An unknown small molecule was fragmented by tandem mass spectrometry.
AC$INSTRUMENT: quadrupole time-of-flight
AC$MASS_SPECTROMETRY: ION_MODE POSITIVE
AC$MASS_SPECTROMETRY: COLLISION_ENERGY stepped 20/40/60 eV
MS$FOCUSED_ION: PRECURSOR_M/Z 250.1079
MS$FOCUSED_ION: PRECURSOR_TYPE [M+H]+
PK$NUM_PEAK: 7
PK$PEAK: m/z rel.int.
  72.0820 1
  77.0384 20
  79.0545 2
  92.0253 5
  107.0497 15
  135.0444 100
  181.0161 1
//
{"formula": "C13H15NO4", "name": "2-[N-cyclopropyl-1-(4-methoxyphenyl)formamido]acetic acid", "smiles": "COc1ccc(C(=O)N(CC(=O)O)C2CC2)cc1"}
